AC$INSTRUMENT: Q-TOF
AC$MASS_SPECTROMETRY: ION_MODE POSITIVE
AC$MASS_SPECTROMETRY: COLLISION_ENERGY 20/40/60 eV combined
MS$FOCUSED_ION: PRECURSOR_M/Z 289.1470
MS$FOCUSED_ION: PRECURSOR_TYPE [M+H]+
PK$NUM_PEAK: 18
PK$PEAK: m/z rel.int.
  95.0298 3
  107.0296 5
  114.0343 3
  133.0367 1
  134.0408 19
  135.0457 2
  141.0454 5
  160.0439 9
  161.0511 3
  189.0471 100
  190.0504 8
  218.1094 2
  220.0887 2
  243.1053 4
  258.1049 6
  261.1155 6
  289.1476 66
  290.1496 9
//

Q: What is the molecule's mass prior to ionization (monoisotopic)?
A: 288.1386
Q: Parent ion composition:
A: C15H18FN4O+
Q: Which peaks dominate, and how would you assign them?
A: 261.1155 C13H14FN4O+, 258.1049 C14H13FN3O+, 243.1053 C13H12FN4+, 189.0471 C10H6FN2O+, 160.0439 C9H5FN2+
Q: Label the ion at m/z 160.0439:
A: C9H5FN2+
Q: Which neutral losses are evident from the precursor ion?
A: C2H4 (ethylene) to 261.1155; CH5N (methylamine) to 258.1049
Q: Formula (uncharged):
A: C15H17FN4O
Q: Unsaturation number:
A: 9
Q: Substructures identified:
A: amide, secondary amine, benzene ring, pyrrolidine, pyrazole, aryl fluoride
Q: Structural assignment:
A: CN(C(=O)c1ccn(-c2ccccc2F)n1)C1CCNC1
